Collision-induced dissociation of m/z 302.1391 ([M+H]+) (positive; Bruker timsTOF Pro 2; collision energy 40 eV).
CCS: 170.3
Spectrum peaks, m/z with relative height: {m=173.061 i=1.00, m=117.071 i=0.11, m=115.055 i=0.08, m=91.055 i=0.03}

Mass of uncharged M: 301.1314. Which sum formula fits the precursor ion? C17H20NO4+. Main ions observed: 173.061 C11H9O2+, 117.071 C9H9+, 115.055 C9H7+. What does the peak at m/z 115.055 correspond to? C9H7+. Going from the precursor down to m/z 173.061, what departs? C6H11NO2. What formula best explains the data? C17H19NO4. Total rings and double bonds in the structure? 9. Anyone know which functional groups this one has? carboxylic acid; amide; benzene ring; pyrrolidine; furan. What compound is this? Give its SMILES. Cc1c(C(=O)N2CCC(C)(C(=O)O)C2)oc2c(C)cccc12.
